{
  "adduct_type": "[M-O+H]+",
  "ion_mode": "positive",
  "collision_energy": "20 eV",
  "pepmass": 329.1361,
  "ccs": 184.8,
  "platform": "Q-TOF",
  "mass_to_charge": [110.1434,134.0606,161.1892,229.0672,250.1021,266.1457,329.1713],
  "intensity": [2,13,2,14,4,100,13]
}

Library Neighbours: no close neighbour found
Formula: C15H24N2O3S2
Fragments: 266.1457 C14H22N2OS+, 229.0672 C14H13OS+
Smiles: Cc1sc(C(=O)N2CCCC(C)C2CN)cc1CS(C)(=O)=O
